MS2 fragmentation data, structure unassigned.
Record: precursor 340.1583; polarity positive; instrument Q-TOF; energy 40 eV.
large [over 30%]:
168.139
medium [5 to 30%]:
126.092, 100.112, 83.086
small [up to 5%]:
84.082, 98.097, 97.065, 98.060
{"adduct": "[M+H]+", "formula": "C17H25NO4S", "smiles": "CC1CCN(C(=O)CCCOc2ccc(S(C)(=O)=O)cc2)CC1"}
